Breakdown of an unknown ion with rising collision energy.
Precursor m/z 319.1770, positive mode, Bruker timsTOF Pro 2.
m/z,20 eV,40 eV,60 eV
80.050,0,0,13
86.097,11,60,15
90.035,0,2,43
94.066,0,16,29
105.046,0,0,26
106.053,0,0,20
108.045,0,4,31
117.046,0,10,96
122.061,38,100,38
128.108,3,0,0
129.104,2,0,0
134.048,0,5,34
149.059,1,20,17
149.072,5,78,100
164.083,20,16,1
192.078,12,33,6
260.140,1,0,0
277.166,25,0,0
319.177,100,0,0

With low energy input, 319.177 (C16H23N4O3+) is the prominent product ion; with high energy input, 149.072 (C8H9N2O+) is.
Q: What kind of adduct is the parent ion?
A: [M+H]+
Q: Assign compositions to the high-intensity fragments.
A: 277.166 C14H21N4O2+, 192.078 C9H10N3O2+, 164.083 C8H10N3O+, 149.072 C8H9N2O+, 134.048 C7H6N2O+, 122.061 C7H8NO+, 117.046 C7H5N2+, 108.045 C6H6NO+
Q: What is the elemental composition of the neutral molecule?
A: C16H22N4O3
Q: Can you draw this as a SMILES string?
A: COc1ccc(Cc2noc(C(CC(C)C)NC(C)=O)n2)cn1
